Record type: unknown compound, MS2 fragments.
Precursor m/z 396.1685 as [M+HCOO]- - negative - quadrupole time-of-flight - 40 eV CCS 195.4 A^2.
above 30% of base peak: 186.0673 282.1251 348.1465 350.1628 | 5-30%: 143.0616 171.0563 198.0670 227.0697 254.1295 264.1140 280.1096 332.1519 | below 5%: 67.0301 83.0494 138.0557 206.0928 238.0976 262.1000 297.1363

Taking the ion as [M+HCOO]-, the neutral mass is 396.1685 - 44.9982 = 351.1703 Da.
Taking C19H21N5O2 from the 40 candidates at 10 ppm (+2.2 ppm error, RDBE 12).
Assign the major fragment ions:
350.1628 C19H20N5O2-, loss of formic acid from the adduct (CH2O2)
332.1519 C19H18N5O-, loss of CH4O3
282.1251 C16H16N3O2-, loss of C4H6N2O2
186.0673 C10H8N3O-, loss of C10H14N2O3
143.0616 C9H7N2-, loss of C11H15N3O4
Here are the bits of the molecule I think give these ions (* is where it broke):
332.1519 *C1CC(Cn2cccn2)CC1NC(=O)c1cccc(-c2ccn[nH]2)c1
186.0673 *NC(=O)c1cccc(-c2ccn[nH]2)c1
143.0616 *c1cccc(-c2ccn[nH]2)c1
The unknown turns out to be rac-N-[(1R,2R)-2-hydroxy-4-[(1H-pyrazol-1-yl)methyl]cyclopentyl]-3-(1H-pyrazol-3-yl)benzamide; its formula is C19H21N5O2 and its SMILES is O=C(NC1CC(Cn2cccn2)CC1O)c1cccc(-c2ccn[nH]2)c1.
